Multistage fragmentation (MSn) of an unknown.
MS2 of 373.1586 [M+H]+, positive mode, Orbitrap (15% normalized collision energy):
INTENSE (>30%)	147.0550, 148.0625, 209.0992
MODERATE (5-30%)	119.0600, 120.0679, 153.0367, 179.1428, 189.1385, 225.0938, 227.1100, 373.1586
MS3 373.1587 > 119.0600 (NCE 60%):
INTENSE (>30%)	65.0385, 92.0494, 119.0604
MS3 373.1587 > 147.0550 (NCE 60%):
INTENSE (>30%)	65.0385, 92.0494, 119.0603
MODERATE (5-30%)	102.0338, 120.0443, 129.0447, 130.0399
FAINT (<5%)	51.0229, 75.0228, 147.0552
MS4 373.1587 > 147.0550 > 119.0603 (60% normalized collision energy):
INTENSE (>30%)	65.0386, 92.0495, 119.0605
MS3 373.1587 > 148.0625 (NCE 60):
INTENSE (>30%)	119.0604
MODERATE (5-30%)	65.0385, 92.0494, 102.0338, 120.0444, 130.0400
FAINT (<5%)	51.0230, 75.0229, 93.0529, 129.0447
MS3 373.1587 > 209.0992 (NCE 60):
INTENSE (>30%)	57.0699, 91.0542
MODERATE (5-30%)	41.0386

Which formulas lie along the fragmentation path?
C20H25N2O3S+ -(C13H18O3S)-> C7H7N2+
C20H25N2O3S+ -(C12H18O2S)-> C8H7N2O+ -(CO)-> C7H7N2+
C20H25N2O3S+ -(C12H17O2S)-> C8H8N2O+
C20H25N2O3S+ -(C8H8N2O2)-> C12H17OS+
Formula	C20H24N2O3S
Smiles	Cc1cc(C(C)(C)C)cc(C)c1S(=O)(=O)N1CC(=O)Nc2ccccc21
Name	4-(4-tert-butyl-2,6-dimethylphenyl)sulfonyl-1,3-dihydroquinoxalin-2-one
